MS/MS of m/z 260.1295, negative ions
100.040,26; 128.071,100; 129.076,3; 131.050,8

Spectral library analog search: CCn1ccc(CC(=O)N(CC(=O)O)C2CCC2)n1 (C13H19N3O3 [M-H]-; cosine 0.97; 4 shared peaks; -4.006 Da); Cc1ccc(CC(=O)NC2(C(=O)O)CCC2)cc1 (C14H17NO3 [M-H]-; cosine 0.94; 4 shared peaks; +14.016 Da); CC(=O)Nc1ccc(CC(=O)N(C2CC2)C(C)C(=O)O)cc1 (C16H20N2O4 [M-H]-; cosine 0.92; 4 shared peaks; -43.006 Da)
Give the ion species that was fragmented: [M-H]-
Neutral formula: C15H19NO3
Contained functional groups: carboxylic acid, amide, benzene ring
Canonical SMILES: Cc1ccc(CC(=O)N(CC(=O)O)C2CCC2)cc1
Name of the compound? 2-[N-cyclobutyl-2-(4-methylphenyl)acetamido]acetic acid
Which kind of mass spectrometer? Bruker timsTOF Pro 2
Energy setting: 40 eV
CCS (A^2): 169.1
